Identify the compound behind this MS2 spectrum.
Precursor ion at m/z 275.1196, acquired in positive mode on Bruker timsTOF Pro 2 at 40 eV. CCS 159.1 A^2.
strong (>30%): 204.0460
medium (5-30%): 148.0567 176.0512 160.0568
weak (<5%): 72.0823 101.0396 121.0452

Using [M+H]+, the arithmetic 275.1196 - 1.0073 gives 274.1123 Da for M.
Accurate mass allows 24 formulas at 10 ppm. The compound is C15H15FN2O2 (+2.1 ppm, 9 rings plus double bonds).
Which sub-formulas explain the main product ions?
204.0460 C11H7FNO2+, loss of pyrrolidine (C4H9N)
176.0512 C10H7FNO+, loss of C5H9NO
160.0568 C10H7FN+, loss of C5H9NO2
148.0567 C9H7FN+, loss of C6H9NO2
72.0823 C4H10N+, loss of C11H6FNO2
Record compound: 6-fluoro-8-methyl-3-(pyrrolidine-1-carbonyl)-1,4-dihydroquinolin-4-one [C15H15FN2O2] Cc1cc(F)cc2c(=O)c(C(=O)N3CCCC3)c[nH]c12
